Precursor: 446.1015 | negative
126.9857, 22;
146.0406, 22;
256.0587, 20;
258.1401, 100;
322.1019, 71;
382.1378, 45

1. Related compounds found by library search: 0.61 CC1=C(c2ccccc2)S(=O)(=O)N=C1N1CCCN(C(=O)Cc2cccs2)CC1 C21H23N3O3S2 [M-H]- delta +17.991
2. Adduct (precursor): [M-H]-
3. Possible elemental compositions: C21H22FN3O3S2 (+0.3 ppm), C13H15F6N7O4 (-0.4 ppm), C17H23Cl2F4N3O2 (-3.5 ppm); 140 CHNOPSFCl formulas within 5 ppm
4. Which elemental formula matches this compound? C21H22FN3O3S2
5. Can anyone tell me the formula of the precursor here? C21H21FN3O3S2-
6. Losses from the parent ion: O2S (sulfur dioxide) to 382.1378
7. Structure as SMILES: CC1=C(c2ccc(F)cc2)S(=O)(=O)N=C1N1CCCN(C(=O)Cc2ccsc2)CC1
8. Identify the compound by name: 1-{4-[5-(4-FLUOROPHENYL)-4-METHYL-1,1-DIOXIDO-3-ISOTHIAZOLYL]-1,4-DIAZEPAN-1-YL}-2-(3-THIENYL)ETHANONE
9. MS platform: Orbitrap ID-X
10. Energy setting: merged NCE 20/30/60
